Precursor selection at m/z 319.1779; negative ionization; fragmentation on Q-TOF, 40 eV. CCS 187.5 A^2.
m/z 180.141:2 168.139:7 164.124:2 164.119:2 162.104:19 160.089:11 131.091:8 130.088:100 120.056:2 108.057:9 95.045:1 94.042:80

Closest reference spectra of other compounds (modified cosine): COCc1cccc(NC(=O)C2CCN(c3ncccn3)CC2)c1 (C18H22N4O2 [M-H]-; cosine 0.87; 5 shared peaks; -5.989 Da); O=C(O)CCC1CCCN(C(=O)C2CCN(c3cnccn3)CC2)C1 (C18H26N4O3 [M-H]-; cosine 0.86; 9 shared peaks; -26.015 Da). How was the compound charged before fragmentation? [M-H]-. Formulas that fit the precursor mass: C16H24N4O3 (+1.0 ppm), C11H25ClN8O (+3.7 ppm), C11H24F4N4O2 (+5.1 ppm), C15H28O7 (+5.2 ppm), C14H23F3N4O (+8.7 ppm); 19 CHNOPSFCl formulas within 10 ppm. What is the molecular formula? C16H24N4O3. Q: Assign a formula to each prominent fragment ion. 168.139 C10H18NO-, 162.104 C9H12N3-, 160.089 C9H10N3-, 130.088 C6H12NO2-, 108.057 C5H6N3-, 94.042 C4H4N3-. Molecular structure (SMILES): CC(C)CC(NC(=O)C1CCN(c2cnccn2)CC1)C(=O)O.
